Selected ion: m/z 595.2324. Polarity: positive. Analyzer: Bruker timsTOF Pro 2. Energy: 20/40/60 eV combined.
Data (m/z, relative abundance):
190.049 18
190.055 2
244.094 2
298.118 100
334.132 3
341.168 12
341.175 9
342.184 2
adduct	[2M+H]+
formula	C16H15N3O3
precursor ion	C32H31N6O6+
fragments	298.118 C16H16N3O3+, 190.049 C10H8NO3+
rdbe	11
smiles	O=C(NCc1cccnc1)c1ccc(N2CCOC2=O)cc1
name	4-(2-oxo-1,3-oxazolidin-3-yl)-N-[(pyridin-3-yl)methyl]benzamide
